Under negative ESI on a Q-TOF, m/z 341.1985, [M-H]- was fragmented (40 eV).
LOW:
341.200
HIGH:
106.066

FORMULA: C19H26N4O2
SMILES: Cc1nn(C)c(C)c1C1OCCC1CNC(=O)c1cc[nH]c1C1CC1
